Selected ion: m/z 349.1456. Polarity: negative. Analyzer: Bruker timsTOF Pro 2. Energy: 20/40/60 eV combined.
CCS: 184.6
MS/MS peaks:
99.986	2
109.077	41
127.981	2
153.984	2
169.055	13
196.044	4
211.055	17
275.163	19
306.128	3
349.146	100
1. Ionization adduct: [M-H]-
2. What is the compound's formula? C15H22N6O2S
3. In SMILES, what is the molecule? CC(C)(C)c1cc(NC(=O)CSc2nnnn2C2CCCC2)on1
4. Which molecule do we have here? N-(3-tert-butyl-1,2-oxazol-5-yl)-2-[(1-cyclopentyl-1H-1,2,3,4-tetrazol-5-yl)sulfanyl]acetamide
